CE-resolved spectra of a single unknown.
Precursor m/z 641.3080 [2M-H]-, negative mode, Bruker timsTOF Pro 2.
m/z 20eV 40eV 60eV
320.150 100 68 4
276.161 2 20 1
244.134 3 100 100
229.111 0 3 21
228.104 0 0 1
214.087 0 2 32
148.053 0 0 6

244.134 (C15H18NO2-) becomes the base peak at high energy, while 320.150 (C17H22NO5-) holds that role at low energy.
formula: C17H23NO5
smiles: C1(OC)CC(CC(=O)O)N(C(=O)c2cc(C)c(OC)c(C)c2)C1
